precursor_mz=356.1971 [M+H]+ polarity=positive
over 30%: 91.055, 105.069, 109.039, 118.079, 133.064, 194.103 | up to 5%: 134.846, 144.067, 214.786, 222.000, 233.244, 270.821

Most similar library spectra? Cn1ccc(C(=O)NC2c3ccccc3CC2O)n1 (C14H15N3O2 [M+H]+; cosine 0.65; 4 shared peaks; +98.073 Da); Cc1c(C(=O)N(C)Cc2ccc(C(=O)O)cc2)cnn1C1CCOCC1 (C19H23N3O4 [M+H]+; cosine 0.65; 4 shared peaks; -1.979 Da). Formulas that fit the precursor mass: C20H25N3O3 (+0.7 ppm), C12H29N5O5S (+2.5 ppm), C15H23F2N7O (-9.5 ppm); 43 CHNOPSFCl formulas within 10 ppm. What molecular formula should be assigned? C20H25N3O3. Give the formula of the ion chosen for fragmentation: C20H26N3O3+. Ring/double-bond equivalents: 10. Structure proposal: Cc1c(C(=O)N2CCC(Oc3ccccc3)C2)cnn1C1CCOCC1. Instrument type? Bruker timsTOF Pro 2. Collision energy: 60 eV. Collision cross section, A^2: 191.6.
